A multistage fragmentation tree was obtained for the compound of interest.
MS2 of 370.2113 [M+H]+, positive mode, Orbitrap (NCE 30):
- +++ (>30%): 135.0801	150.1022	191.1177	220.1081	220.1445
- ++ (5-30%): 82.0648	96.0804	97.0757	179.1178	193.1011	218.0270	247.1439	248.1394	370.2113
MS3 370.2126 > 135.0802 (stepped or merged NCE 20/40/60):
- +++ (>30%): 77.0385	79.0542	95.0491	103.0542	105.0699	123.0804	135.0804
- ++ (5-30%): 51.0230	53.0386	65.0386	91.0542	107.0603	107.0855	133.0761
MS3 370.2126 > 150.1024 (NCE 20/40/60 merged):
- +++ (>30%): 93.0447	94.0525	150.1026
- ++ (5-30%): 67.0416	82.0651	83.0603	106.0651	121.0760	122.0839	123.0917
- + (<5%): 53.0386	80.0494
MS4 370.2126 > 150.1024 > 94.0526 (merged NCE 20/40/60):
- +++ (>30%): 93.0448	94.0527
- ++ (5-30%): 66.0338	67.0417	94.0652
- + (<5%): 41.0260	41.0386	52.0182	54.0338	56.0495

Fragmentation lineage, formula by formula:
C21H28N3O3+ -(C12H17N3O2)-> C9H11O+
C21H28N3O3+ -(C13H16O3)-> C8H12N3+ -(C3H6N)-> C5H6N2+
{"formula": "C21H27N3O3", "smiles": "C1CC2CCN(C(=O)COc3cc(C)ccc3C)C12c1nnc(C(C)C)o1"}
